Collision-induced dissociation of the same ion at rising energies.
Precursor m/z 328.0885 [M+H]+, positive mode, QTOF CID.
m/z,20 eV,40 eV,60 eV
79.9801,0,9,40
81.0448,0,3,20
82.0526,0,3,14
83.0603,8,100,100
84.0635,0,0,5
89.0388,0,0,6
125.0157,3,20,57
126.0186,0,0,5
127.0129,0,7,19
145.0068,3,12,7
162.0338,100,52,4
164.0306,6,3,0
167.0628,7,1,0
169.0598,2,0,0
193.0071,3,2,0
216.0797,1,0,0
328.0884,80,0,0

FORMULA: C14H18ClN3O2S
SMILES: CC(C)C(NS(=O)(=O)c1cnn(C)c1)c1ccc(Cl)cc1
